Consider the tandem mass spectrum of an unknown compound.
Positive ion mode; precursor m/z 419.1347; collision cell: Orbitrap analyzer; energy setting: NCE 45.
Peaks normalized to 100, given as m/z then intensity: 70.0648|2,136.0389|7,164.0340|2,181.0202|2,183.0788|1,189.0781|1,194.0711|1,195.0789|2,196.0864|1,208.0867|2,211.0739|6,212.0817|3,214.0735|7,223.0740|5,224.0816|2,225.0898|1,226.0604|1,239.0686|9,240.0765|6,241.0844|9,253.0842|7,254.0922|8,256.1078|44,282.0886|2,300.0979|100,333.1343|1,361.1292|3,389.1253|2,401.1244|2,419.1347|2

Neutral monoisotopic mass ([M+H]+): 419.1347 - 1.0073 = 418.1274 Da
Neutral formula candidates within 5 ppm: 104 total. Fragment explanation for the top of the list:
C12H16F2N10O5 +0.2 ppm, 100%
C22H18N4O5 -0.7 ppm, 99%
C16H19N8O4P +1.8 ppm, 100%
Candidate C22H18N4O5 preferred (-0.7 ppm, RDBE 16); candidates such as C12H16F2N10O5 achieve the same coverage only with more heteroatom kinds.
Formulas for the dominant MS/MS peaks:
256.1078 C14H14N3O2+, loss of C8H5NO3
254.0922 C14H12N3O2+, loss of C8H7NO3
240.0765 C13H10N3O2+, loss of C9H9NO3
223.0740 C13H9N3O+, loss of C9H10NO4
212.0817 C12H10N3O+, loss of C10H9NO4
211.0739 C12H9N3O+, loss of C10H10NO4
136.0389 C7H6NO2+, loss of C15H13N3O3
Suggested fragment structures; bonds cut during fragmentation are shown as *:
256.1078 *c1cc2nccc(-c3ccc(OC)c(OC)c3)n2n1
254.0922 *c1cc2nccc(-c3ccc(OC)c(OC)c3)n2n1
136.0389 *Nc1ccc2c(c1)OCO2
The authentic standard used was N-(2H-1,3-BENZODIOXOL-5-YL)-7-(3,4-DIMETHOXYPHENYL)PYRAZOLO[1,5-A]PYRIMIDINE-2-CARBOXAMIDE, C22H18N4O5, SMILES COc1ccc(-c2ccnc3cc(C(=O)Nc4ccc5c(c4)OCO5)nn23)cc1OC.
